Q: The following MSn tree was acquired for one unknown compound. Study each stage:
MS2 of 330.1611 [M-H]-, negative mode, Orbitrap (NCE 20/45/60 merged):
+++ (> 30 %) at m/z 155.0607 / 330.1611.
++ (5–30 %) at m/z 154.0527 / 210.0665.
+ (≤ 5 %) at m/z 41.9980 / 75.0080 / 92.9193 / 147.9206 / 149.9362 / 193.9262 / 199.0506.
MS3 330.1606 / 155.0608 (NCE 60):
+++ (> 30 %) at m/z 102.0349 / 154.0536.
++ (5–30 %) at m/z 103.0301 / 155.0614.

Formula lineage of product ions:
C21H20N3O-, minus C11H13NO gives C10H7N2-
Which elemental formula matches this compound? C21H21N3O. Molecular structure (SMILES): CCCc1ccc(C(=O)NCc2cccnc2-c2ccncc2)cc1.
